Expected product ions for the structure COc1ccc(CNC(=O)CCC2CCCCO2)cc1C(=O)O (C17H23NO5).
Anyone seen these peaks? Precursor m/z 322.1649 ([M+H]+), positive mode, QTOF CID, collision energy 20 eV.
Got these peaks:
Mass | intensity | Ion
---: | ---: | ---:
95.086 | 2 | C7H11+
97.066 | 4 | C6H9O+
123.082 | 11 | C8H11O+
133.030 | 2 | C8H5O2+
141.092 | 49 | C8H13O2+
149.060 | 2 | C9H9O2+
165.056 | 100 | C9H9O3+
304.155 | 13 | C17H22NO4+
322.165 | 18 | C17H24NO5+
